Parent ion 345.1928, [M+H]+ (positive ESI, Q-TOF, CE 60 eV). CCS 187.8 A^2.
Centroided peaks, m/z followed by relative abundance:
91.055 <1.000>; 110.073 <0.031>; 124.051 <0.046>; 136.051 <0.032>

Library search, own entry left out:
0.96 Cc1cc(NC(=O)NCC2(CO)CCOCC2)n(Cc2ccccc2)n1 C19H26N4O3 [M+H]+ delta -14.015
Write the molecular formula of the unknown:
C18H24N4O3
Peak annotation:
136.051 C6H6N3O+, 124.051 C5H6N3O+, 110.073 C5H8N3+, 91.055 C7H7+
Which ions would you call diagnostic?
91.055 = benzyl/tropylium
Structure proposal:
Cc1cc(NC(=O)NCC2(O)CCOCC2)n(Cc2ccccc2)n1
